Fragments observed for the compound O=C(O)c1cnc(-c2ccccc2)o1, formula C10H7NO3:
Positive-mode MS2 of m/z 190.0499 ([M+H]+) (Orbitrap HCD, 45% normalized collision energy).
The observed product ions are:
m/z	abundance	ion
91.0539	1.000
95.0488	0.102
104.0492	0.053
105.0332	0.386
117.0570	0.060	C8H7N+
118.0648	0.041	C8H8N+
146.0599	0.358	C9H8NO+
190.0499	0.132	C10H8NO3+
